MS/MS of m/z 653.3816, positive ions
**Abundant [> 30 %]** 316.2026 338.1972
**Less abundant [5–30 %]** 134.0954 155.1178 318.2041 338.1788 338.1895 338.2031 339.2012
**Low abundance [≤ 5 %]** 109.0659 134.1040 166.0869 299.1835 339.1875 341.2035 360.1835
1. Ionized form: [2M+Na]+
2. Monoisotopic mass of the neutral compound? 315.1947
3. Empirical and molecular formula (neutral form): C18H25N3O2
4. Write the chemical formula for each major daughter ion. 155.1178 C8H15N2O+; 134.0954 C9H12N+
5. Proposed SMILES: CC1Cc2ccccc2N1C(=O)CNC1CCCCC1C(N)=O
6. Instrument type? Bruker timsTOF Pro 2
7. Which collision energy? 40 eV
8. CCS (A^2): 251.2
